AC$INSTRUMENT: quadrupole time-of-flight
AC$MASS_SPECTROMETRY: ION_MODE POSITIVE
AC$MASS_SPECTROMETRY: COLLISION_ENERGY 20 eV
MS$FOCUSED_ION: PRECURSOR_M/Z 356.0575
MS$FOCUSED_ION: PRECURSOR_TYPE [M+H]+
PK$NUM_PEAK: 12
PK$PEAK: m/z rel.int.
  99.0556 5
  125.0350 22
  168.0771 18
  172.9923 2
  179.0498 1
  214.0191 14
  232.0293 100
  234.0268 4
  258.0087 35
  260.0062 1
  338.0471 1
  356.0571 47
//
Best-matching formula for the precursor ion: C15H16Cl2N3O3+
Fragment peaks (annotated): 258.0087 C11H10Cl2NO2+, 232.0293 C10H12Cl2NO+, 214.0191 C10H10Cl2N+, 168.0771 C7H10N3O2+, 125.0350 C5H5N2O2+
Which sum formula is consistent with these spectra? C15H15Cl2N3O3
What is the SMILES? Cc1cc(NC(=O)N2CCOC(c3ccc(Cl)c(Cl)c3)C2)no1
